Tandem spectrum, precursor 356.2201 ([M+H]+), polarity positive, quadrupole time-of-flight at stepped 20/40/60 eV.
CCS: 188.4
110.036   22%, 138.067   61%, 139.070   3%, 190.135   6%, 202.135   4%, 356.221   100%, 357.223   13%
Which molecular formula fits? C18H25N7O
Determine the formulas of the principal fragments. 190.135 C11H16N3+; 138.067 C6H8N3O+; 110.036 C4H4N3O+
IHD? 10
Structure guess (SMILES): CCn1nc(C)c(C(=O)N2CC(c3nc(C4CC4)n[nH]3)C(C3CC3)C2)n1
